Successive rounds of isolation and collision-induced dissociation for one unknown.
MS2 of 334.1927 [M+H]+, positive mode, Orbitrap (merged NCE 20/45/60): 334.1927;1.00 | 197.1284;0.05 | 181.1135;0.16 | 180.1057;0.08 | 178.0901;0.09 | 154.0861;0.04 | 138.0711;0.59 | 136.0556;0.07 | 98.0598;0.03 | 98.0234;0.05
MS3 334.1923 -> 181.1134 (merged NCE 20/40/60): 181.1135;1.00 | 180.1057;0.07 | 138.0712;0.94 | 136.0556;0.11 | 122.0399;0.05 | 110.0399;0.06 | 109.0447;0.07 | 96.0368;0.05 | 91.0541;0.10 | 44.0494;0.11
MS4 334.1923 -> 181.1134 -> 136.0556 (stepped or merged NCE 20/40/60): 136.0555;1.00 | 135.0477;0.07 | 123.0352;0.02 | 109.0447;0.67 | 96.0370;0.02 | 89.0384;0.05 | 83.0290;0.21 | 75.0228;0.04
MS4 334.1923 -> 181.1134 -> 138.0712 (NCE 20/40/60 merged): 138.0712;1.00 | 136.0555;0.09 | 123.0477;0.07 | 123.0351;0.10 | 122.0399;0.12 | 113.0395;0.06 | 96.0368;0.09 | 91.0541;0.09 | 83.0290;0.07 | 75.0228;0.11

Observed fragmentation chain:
C18H25FN3O2+ -(C8H11NO2)-> C10H14FN2+ -(C2H7N)-> C8H7FN+
C18H25FN3O2+ -(C8H11NO2)-> C10H14FN2+ -(C2H5N)-> C8H9FN+
So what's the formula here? C18H24FN3O2
2D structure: CC(C)CN1C(=O)CC(N2CCN(c3ccc(F)cc3)CC2)C1=O
